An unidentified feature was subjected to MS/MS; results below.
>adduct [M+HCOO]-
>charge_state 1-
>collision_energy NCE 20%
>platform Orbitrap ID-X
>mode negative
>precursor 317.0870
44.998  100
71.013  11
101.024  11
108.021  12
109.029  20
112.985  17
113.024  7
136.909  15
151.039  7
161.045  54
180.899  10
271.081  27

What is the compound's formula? C12H16O7
Structure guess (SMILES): OCC1OC(Oc2ccc(O)cc2)C(O)C(O)C1O
